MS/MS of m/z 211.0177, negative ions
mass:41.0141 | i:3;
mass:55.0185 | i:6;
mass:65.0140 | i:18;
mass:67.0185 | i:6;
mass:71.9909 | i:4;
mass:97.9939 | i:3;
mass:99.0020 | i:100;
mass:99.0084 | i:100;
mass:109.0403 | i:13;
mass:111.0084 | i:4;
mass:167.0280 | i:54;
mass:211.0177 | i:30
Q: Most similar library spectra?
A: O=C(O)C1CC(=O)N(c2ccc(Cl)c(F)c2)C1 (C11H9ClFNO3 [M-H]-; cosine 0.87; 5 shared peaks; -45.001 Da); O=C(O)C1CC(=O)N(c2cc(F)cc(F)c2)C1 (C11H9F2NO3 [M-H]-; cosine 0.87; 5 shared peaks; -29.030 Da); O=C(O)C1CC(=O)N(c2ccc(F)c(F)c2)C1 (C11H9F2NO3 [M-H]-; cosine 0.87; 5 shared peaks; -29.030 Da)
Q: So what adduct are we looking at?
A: [M-H]-
Q: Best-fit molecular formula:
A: C8H8N2O3S
Q: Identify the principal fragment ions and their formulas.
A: 167.0280 C7H7N2OS-; 99.0084 C4H3O3-; 99.0020 C3H3N2S-
Q: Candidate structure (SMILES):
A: O=C(O)C1CC(=O)N(c2nccs2)C1
Q: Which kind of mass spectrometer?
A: Orbitrap ID-X
Q: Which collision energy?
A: NCE 20/30/60 merged
